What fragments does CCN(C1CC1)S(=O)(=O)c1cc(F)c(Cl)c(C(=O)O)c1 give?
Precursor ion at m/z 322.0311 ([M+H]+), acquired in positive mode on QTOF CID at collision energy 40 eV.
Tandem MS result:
70.0653	100
84.0812	36
85.0889	14
172.9803	2
Ion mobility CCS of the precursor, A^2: 164.3
